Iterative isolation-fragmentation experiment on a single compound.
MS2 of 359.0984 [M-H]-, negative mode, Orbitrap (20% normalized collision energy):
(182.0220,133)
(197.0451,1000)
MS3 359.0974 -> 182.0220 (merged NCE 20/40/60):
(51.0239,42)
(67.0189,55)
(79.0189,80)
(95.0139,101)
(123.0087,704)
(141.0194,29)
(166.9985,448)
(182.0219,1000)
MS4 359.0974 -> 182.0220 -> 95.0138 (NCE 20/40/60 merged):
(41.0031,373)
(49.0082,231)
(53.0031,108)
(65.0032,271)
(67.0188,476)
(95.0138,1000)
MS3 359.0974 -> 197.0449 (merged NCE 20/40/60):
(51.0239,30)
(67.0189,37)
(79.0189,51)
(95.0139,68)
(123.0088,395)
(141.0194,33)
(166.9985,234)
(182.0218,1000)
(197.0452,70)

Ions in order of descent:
C15H19O10- -(C7H13O5)-> C8H6O5- -(C3H3O3)-> C5H3O2-
C15H19O10- -(C6H10O5)-> C9H9O5-
Formula: C15H20O10
Class: Tannins / Hydrolyzable tannins
Smiles: COc1cc(C(=O)OC2OC(CO)C(O)C(O)C2O)cc(O)c1OC
